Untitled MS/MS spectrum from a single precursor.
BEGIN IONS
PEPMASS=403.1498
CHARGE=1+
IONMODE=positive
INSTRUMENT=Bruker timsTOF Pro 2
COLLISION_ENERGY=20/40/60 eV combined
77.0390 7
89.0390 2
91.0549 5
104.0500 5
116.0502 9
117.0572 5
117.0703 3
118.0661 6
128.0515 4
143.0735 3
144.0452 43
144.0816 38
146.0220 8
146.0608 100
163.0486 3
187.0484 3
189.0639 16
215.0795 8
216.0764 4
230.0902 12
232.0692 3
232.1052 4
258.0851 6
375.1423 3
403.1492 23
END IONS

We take [M+H]+, so the intact neutral weighs 403.1498 - 1.0073 = 402.1425 Da.
Taking C19H17F3N6O from the 156 candidates at 10 ppm (+2.3 ppm error, RDBE 13).
MS2 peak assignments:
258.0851 C11H11F3N3O+, loss of C8H7N3
230.0902 C10H11F3N3+, loss of C9H7N3O
215.0795 C10H10F3N2+, loss of C9H8N4O
189.0639 C8H8F3N2+, loss of C11H10N4O
146.0220 C6H3F3N+, loss of C13H15N5O
104.0500 C7H6N+, loss of C12H12F3N5O
77.0390 C6H5+, loss of C13H13F3N6O; phenyl
Parts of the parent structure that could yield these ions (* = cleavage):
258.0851 *C(=O)N1CCN(c2ccc(C(F)(F)F)cn2)CC1
230.0902 *N1CCN(c2ccc(C(F)(F)F)cn2)CC1
215.0795 *CCN(CC*)c1ccc(C(F)(F)F)cn1
146.0220 *c1ccc(C(F)(F)F)cn1
Structure: O=C(c1cn(-c2ccccc2)nn1)N1CCN(c2ccc(C(F)(F)F)cn2)CC1 (C19H17F3N6O).
